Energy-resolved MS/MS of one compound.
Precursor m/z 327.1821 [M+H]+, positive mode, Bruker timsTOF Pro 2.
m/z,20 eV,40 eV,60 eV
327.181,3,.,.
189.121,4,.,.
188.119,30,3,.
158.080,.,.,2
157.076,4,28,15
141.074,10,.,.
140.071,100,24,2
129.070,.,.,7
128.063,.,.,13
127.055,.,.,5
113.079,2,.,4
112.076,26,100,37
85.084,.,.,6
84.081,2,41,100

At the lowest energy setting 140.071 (C7H10NO2+) is the base peak; at the highest, 84.081 (C5H10N+) is.
Major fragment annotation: 188.119 C11H14N3+, 157.076 C10H9N2+, 140.071 C7H10NO2+, 112.076 C6H10NO+, 84.081 C5H10N+
What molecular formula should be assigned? C18H22N4O2
Output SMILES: CN(Cc1cc(-c2ccccc2)[nH]n1)C(=O)CN1CCCCC1=O
